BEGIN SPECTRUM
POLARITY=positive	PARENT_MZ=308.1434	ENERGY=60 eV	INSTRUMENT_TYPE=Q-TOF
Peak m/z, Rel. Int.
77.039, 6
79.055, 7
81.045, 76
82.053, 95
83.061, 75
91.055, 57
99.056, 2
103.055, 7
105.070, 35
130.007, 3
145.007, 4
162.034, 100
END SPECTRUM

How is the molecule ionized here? [M+H]+
Molecular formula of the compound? C15H21N3O2S
Elucidated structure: N(C(c1ccccc1)C(C)(C)C)S(=O)(=O)c1cn(C)cn1
